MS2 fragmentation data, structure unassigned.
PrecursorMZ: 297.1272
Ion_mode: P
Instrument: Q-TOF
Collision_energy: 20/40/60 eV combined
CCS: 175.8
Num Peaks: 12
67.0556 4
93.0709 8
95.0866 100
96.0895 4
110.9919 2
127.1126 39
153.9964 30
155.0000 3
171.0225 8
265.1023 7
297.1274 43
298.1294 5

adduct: [M+H]+
neutral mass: 296.1195
precursor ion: C14H21N2O3S+
fragments: 265.1023 C13H17N2O2S+; 171.0225 C6H7N2O2S+; 153.9964 C6H4NO2S+; 127.1126 C8H15O+; 95.0866 C7H11+; 93.0709 C7H9+; 67.0556 C5H7+
neutral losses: CH4O (methanol) to 265.1023
formula: C14H20N2O3S
rdbe: 6
groups: amide, methoxy, thiophene
smiles: COC1(C)CC(NC(=O)c2cc(C(N)=O)cs2)C1(C)C
